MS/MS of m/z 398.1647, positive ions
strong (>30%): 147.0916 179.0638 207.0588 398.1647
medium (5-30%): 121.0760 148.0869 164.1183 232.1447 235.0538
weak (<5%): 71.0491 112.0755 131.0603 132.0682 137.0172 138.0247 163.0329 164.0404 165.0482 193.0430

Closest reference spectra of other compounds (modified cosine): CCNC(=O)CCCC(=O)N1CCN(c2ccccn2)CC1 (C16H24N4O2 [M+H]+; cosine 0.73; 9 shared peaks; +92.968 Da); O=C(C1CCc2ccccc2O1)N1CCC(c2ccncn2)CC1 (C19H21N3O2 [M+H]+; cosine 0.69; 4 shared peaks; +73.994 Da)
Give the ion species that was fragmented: [M+H]+
Which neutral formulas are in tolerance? C11H25FN9O2PS (+0.2 ppm), C20H23N5O2S (+0.4 ppm), C10H27ClF2N7O3P (+1.2 ppm), C17H21F6N3O (-3.7 ppm), C21H24N3O3P (+4.8 ppm); 54 CHNOPSFCl formulas within 5 ppm
Deduce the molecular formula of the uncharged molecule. C20H23N5O2S
Anyone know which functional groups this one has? amide, lactam, thioether, pyridine, piperazine
2D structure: O=C(CCCN1C(=O)CSc2ncccc21)N1CCN(c2ccccn2)CC1
Record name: 1-{4-OXO-4-[4-(PYRIDIN-2-YL)PIPERAZIN-1-YL]BUTYL}-1H,2H,3H-PYRIDO[2,3-B][1,4]THIAZIN-2-ONE
Instrument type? Orbitrap ID-X
Which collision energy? merged NCE 20/45/60
